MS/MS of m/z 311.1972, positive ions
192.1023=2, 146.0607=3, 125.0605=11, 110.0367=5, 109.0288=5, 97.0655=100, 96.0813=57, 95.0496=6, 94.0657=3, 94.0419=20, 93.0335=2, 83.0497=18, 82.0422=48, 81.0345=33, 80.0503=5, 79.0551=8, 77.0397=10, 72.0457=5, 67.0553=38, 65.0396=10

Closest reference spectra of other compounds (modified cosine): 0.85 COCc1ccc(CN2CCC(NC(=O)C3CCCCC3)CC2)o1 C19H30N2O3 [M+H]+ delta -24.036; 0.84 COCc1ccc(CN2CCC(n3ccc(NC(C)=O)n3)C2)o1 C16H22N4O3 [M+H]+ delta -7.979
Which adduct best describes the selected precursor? [M+H]+
Q: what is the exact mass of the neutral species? 310.1893
Formulas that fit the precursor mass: C16H26N2O4 (+2.1 ppm), C14H31O5P (-3.2 ppm), C13H30N2O4S (-8.7 ppm); 21 CHNOPSFCl formulas within 10 ppm
What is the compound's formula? C16H26N2O4
SMILES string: COCc1ccc(CN2CCCC(O)(CC(=O)N(C)C)C2)o1
Name: 2-(3-hydroxy-1-{[5-(methoxymethyl)furan-2-yl]methyl}piperidin-3-yl)-N,N-dimethylacetamide
Which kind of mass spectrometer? Bruker timsTOF Pro 2
Energy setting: 60 eV
